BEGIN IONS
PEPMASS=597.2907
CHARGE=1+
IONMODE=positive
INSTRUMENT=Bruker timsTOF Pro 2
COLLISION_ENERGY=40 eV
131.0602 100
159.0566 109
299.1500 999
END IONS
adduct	[2M+H]+
formula	C16H18N4O2
precursor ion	C32H37N8O4+
fragments	299.1500 C16H19N4O2+, 159.0566 C9H7N2O+, 131.0602 C8H7N2+
smiles	Cc1noc(C)c1CCNC(=O)Cc1c[nH]c2ncccc12
name	N-[2-(3,5-dimethyl-1,2-oxazol-4-yl)ethyl]-2-{1H-pyrrolo[2,3-b]pyridin-3-yl}acetamide
